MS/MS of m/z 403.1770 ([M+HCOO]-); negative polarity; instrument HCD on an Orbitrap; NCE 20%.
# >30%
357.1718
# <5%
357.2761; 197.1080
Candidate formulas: C14H23F5N4O (-1.1 ppm), C22H22N4O (-1.6 ppm), C19H28F2O2S (+2.8 ppm); 29 CHNOPSFCl formulas within 5 ppm
Which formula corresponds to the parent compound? C22H22N4O
Major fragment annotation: 357.1718 C22H21N4O-
Elucidated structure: Cc1cc(C#N)ccc1C(=O)N1CCC(Cc2nc3ccccc3[nH]2)CC1
Compound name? 4-{4-[(1H-1,3-benzodiazol-2-yl)methyl]piperidine-1-carbonyl}-3-methylbenzonitrile
